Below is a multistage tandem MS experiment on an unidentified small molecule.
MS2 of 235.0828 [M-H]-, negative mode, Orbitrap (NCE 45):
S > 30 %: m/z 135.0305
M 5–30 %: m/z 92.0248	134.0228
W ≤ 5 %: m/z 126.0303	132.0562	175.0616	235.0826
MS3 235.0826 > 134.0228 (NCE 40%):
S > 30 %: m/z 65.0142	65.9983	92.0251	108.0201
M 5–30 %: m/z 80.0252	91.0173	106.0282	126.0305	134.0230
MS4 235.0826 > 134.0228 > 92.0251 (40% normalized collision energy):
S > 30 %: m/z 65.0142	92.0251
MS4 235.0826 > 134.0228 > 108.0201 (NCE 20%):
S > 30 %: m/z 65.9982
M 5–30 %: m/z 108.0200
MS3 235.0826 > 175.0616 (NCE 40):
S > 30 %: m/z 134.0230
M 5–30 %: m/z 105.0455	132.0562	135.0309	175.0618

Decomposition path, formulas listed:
C10H11N4O3- -(C5H9O2)-> C5H2N4O- -(CNO)-> C4H2N3-
C10H11N4O3- -(C5H9O2)-> C5H2N4O- -(CN)-> C4H2N3O-
C10H11N4O3- -(C2H4O2)-> C8H7N4O-
Question: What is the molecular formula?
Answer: C10H12N4O3
Question: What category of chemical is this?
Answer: Nucleosides, nucleotides, and analogues > Purine nucleosides > Purine 2,3-dideoxyribonucleosides
Question: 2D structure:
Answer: c12[nH]cnc(=O)c1ncn2C1CCC(CO)O1
Question: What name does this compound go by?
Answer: didanosine
